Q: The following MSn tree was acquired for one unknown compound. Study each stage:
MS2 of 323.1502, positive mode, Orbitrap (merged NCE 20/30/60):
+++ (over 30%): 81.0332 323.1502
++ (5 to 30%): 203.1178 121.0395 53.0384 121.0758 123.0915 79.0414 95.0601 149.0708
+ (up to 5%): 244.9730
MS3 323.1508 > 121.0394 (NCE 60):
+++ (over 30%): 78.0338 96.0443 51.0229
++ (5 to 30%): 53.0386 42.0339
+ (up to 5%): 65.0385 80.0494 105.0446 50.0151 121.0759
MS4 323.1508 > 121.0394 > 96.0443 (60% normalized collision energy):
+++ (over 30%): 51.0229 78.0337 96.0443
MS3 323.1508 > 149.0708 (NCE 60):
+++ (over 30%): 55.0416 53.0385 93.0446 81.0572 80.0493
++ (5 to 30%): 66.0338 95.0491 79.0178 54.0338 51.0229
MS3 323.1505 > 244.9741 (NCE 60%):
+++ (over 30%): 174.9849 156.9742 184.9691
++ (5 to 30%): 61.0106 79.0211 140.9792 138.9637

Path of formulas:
C18H19N4O2+ -(C12H14N2O)-> C6H5N2O+
C18H19N4O2+ -(C10H10N2O)-> C8H9N2O+
Question: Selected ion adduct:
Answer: [M+H]+
Question: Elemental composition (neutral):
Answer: C18H18N4O2
Question: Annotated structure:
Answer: Cn1nc2c(c1C(=O)N(Cc1ccco1)c1ccccn1)CCC2
